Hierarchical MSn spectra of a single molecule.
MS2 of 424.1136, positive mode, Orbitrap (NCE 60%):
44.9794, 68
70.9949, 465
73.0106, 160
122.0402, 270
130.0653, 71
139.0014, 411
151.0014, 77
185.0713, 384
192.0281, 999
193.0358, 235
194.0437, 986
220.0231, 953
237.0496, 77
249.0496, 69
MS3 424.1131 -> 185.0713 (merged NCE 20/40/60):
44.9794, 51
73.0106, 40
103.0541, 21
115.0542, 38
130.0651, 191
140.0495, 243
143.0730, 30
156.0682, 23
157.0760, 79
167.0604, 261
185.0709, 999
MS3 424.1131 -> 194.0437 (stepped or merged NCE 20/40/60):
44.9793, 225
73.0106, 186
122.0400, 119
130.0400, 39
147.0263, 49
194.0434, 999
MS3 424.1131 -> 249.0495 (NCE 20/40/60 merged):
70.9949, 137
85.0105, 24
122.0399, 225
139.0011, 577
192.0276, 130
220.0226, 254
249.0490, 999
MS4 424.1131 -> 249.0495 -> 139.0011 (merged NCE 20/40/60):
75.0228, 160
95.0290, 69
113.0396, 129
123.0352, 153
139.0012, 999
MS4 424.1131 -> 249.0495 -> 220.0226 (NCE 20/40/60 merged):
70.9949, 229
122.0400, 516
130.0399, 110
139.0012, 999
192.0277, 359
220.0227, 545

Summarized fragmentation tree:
C22H19FN3O3S+ -(C11H10FNO2S)-> C11H9N2O+
C22H19FN3O3S+ -(C12H10N2O3)-> C10H9FNS+
C22H19FN3O3S+ -(C10H9NO2)-> C12H10FN2OS+ -(CH3N)-> C11H7FNOS+
Which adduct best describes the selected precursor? [M+H]+. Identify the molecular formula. C22H18FN3O3S. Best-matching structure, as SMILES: Cc1nc(-c2ccccc2F)sc1C(=O)NC(Cc1c[nH]c2ccccc12)C(=O)O.
